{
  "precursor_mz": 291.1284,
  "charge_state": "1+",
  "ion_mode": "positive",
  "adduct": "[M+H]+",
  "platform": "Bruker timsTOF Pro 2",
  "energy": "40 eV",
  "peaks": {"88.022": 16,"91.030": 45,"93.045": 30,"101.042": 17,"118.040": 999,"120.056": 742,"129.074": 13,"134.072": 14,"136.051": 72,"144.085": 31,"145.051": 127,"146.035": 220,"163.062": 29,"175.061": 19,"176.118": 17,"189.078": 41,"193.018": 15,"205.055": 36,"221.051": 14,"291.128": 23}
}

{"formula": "C14H18N4OS", "smiles": "CC(C)C1CN(C(=O)c2nccn3ccnc23)CCS1"}
